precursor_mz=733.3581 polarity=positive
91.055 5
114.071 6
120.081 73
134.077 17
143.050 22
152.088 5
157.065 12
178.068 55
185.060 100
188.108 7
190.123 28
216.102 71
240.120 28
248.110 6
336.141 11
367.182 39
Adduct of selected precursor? [2M+H]+
Monoisotopic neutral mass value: 366.1755
Proposed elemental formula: C19H24F2N2O3
What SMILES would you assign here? N1(C)C(=O)CCC(C(=O)N2CCC(O)(C(F)F)CC2)C1c1ccccc1
Compound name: 5-[4-(difluoromethyl)-4-hydroxypiperidine-1-carbonyl]-1-methyl-6-phenylpiperidin-2-one
Which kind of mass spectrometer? Bruker timsTOF Pro 2
Collision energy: 60 eV
Collision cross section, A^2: 272.4
